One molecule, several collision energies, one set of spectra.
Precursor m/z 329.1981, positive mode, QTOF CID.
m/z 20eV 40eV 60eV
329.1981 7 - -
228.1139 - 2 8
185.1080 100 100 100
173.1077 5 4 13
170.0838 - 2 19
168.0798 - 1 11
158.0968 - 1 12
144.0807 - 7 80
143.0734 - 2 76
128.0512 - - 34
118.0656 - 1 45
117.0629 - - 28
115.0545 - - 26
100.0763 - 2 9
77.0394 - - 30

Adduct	[M+H]+
Fragments	185.1080 C12H13N2+, 173.1077 C11H13N2+, 170.0838 C11H10N2+, 168.0798 C12H10N+, 77.0394 C6H5+
Formula	C18H24N4O2
Smiles	Cc1nn(-c2ccccc2)c(C)c1CNC(=O)C1NCCOC1C
